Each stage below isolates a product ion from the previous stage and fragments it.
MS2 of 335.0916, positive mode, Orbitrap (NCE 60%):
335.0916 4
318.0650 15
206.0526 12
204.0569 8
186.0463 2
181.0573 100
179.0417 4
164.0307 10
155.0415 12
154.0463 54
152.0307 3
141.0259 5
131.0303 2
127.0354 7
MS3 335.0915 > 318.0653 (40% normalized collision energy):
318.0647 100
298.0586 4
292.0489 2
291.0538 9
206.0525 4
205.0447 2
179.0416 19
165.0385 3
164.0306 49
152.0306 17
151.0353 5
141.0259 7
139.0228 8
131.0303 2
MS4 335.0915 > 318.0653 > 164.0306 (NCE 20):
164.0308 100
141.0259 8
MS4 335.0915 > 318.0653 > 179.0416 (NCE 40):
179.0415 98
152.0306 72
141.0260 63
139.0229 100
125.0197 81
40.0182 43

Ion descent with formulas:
C16H11F4N4+ -(H3N)-> C16H8F4N3+
adduct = [M+H]+
formula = C16H10F4N4
smiles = c1(Nc2cc(F)cc(F)c2)nccc(Nc2cc(F)cc(F)c2)n1
